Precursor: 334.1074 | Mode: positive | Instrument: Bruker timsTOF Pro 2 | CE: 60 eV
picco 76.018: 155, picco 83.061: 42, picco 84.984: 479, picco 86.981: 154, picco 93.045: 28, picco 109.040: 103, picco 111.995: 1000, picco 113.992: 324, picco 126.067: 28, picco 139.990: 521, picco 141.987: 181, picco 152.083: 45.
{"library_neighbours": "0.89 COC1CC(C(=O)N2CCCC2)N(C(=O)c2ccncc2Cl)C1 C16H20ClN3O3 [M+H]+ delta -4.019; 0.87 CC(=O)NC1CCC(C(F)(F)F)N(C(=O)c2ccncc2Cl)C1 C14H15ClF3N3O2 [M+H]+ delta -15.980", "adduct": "[M+H]+", "neutral_mass": "333.0993", "formula": "C15H16ClN5O2", "smiles": "COc1ccnc(N2CCN(C(=O)c3ccncc3Cl)CC2)n1"}
